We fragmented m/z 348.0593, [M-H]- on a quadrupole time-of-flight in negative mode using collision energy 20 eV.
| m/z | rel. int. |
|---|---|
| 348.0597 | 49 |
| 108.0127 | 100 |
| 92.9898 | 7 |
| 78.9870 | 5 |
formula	C13H17ClFN3O3S
smiles	CNS(=O)(=O)CC(=O)NC1CCN(c2ccc(F)c(Cl)c2)C1
